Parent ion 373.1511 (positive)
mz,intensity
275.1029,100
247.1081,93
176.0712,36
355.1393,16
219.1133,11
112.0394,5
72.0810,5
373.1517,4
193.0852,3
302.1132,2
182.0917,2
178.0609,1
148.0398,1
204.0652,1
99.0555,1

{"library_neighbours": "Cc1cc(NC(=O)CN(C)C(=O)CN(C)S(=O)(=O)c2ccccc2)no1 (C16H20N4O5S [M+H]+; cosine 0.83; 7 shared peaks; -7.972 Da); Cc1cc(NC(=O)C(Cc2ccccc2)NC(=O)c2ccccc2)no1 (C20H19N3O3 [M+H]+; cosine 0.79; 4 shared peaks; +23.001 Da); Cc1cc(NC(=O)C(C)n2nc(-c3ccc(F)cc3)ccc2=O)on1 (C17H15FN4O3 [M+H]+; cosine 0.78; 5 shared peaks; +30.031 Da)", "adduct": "[M+H]+", "neutral_mass": "372.1434", "formula": "C18H20N4O5", "fragments": "355.1393 C18H19N4O4+, 275.1029 C14H15N2O4+, 247.1081 C13H15N2O3+, 219.1133 C12H15N2O2+, 176.0712 C10H10NO2+", "smiles": "CCOc1cc(C#N)ccc1OCC(=O)N(C)CC(=O)Nc1cc(C)on1", "instrument": "Bruker timsTOF Pro 2", "collision_energy": "20 eV", "ccs": "176.5"}
